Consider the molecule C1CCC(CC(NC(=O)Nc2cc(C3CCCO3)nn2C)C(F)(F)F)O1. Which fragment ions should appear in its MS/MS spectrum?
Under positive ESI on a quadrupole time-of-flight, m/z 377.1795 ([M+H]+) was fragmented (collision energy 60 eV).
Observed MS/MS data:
92.0498 261 C6H6N+
106.0655 294 C7H8N+
118.0526 271 C7H6N2+
133.0767 513
135.0557 507 C7H7N2O+
136.0508 920 C6H6N3O+
150.1032 244
176.0823 999 C9H10N3O+
Collision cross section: 189.4
